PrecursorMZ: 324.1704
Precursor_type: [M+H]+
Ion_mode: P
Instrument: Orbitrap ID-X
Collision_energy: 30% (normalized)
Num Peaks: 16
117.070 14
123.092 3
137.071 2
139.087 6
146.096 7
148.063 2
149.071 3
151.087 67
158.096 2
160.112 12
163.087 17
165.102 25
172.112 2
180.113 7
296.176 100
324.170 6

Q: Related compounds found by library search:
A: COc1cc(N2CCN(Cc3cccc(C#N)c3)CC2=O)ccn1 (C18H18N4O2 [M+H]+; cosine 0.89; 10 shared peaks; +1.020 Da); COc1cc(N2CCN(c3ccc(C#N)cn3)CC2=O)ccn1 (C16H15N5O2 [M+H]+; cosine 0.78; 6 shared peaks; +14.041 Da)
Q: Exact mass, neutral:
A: 323.1634
Q: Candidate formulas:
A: C19H21N3O2 (-0.8 ppm), C14H22ClN7 (+1.9 ppm), C14H24F3N3S (-3.7 ppm); 14 CHNOPSFCl formulas within 5 ppm
Q: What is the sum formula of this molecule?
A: C19H21N3O2
Q: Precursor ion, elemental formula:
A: C19H22N3O2+
Q: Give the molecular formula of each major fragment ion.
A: 296.176 C18H22N3O+, 165.102 C9H13N2O+, 163.087 C9H11N2O+, 151.087 C8H11N2O+, 117.070 C9H9+
Q: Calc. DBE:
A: 11
Q: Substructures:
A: lactam, methoxy, tertiary amine, benzene ring, pyridine, piperazine
Q: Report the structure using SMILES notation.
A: c1cc(N2CCN(C3Cc4ccccc4C3)CC2=O)cc(OC)n1
